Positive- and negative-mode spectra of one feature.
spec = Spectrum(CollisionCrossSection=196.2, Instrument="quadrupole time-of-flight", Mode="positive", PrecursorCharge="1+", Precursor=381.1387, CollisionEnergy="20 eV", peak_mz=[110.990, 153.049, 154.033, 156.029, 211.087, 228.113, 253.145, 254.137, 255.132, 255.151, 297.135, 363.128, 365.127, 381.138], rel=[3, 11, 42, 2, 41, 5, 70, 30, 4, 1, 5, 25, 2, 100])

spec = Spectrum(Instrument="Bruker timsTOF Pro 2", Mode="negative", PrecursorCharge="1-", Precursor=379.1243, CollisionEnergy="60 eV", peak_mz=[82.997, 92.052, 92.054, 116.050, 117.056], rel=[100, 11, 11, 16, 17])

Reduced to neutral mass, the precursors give 380.1314 from 381.1387 as [M+H]+; 380.1316 from 379.1243 as [M-H]-.
{"formula": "C20H20N4O2S", "fragments": "from the [M+H]+ precursor, 363.128 C20H19N4OS+, 253.145 C15H17N4+, 211.087 C13H11N2O+, 154.033 C7H8NOS+, 153.049 C7H9N2S+", "smiles": "O=C(NCCNC(=O)c1cc(C2CC2)nn1-c1ccccc1)c1cccs1"}
